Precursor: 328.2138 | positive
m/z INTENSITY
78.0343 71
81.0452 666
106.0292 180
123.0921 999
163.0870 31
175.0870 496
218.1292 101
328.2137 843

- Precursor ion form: [M+H]+
- Identify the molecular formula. C18H25N5O
- Give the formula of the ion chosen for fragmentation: C18H26N5O+
- Assign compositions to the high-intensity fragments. 218.1292 C12H16N3O+; 175.0870 C10H11N2O+; 123.0921 C7H11N2+; 106.0292 C6H4NO+; 81.0452 C4H5N2+
- Candidate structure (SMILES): CC(C)n1ccnc1CN1CCCN(C(=O)c2ccncc2)CC1
- Name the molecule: 1-{[1-(propan-2-yl)-1H-imidazol-2-yl]methyl}-4-(pyridine-4-carbonyl)-1,4-diazepane
- Which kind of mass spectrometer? Bruker timsTOF Pro 2
- Which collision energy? stepped 20/40/60 eV
- CCS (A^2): 180.7
